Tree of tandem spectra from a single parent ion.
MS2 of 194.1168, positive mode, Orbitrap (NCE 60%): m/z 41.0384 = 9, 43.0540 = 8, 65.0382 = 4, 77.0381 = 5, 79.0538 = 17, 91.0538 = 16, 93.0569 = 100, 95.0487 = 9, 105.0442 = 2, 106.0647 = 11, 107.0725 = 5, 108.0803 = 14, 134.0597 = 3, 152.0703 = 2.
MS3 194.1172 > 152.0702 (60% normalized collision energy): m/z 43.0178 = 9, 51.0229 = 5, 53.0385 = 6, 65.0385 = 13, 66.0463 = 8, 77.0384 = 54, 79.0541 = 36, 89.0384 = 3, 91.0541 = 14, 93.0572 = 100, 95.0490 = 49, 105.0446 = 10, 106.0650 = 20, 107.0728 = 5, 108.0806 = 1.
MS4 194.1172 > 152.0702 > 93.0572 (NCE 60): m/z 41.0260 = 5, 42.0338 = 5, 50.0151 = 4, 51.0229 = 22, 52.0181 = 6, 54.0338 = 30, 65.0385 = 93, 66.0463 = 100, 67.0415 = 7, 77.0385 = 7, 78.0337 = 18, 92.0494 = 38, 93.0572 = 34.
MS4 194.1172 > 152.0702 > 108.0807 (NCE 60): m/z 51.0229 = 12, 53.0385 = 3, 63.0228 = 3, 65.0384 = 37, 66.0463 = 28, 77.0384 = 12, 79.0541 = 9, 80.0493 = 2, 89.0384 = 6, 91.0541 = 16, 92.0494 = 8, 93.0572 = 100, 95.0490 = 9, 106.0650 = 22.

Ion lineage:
C11H16NO2+ -(C3H6)-> C8H10NO2+ -(C2H3O2)-> C6H7N+
C11H16NO2+ -(C3H6)-> C8H10NO2+ -(CO2)-> C7H10N+
Q: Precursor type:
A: [M+H]+
Q: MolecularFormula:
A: C11H15NO2
Q: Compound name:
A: 2-methyl-3-[(propan-2-yl)amino]benzoic acid
Q: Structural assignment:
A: Cc1c(NC(C)C)cccc1C(=O)O
